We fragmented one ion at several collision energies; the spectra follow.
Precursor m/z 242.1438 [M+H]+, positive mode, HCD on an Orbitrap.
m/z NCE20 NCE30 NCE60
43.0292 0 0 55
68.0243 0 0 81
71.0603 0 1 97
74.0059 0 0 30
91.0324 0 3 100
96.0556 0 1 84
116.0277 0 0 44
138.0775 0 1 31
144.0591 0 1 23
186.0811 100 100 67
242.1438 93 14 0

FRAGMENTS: 186.0811 C6H12N5S+; 138.0775 C5H8N5+
FORMULA: C10H19N5S
CLASS: Triazines / 1,3,5-triazines
NAME: Terbutryn
SMILES: CCNc1nc(NC(C)(C)C)nc(SC)n1
